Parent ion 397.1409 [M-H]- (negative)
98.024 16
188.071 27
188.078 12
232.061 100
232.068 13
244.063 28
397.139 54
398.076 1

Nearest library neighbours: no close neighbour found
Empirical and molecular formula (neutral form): C21H22N2O6
Interpret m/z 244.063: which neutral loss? C8H11NO2
Name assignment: 3-({[1-(3,4-dimethoxyphenyl)-5-oxopyrrolidin-3-yl]formamido}methyl)benzoic acid
Any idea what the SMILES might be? O(C)c1ccc(N2CC(C(=O)NCc3cccc(C(=O)O)c3)CC2=O)cc1OC
Which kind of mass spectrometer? Bruker timsTOF Pro 2
Collision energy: stepped 20/40/60 eV
Collision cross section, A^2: 214.6
